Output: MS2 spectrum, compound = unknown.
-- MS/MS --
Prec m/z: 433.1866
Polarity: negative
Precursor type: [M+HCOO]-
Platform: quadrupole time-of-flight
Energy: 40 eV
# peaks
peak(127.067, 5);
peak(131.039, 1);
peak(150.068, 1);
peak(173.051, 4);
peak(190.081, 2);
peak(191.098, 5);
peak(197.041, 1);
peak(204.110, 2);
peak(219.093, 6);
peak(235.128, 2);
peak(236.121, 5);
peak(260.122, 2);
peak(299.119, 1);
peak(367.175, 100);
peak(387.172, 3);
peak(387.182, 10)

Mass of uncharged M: 388.1886
Ion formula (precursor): C19H25F4N4O3-
Major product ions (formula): 387.182 C18H23F4N4O-; 367.175 C18H22F3N4O-; 219.093 C12H12FN2O-; 191.098 C11H12FN2-; 127.067 C6H8FN2-
The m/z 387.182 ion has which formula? C18H23F4N4O-
Which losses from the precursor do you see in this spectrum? CH2O2 (formic acid from the adduct) to 387.182
Predicted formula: C18H24F4N4O
How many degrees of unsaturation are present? 7
Which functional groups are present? tertiary amine; aniline nitrogen; urea; benzene ring; pyrrolidine; trifluoromethyl; aryl fluoride
2D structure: O=C(NCC1CCN(c2ccc(F)cc2)C1)NC1CCN(CC(F)(F)F)C1
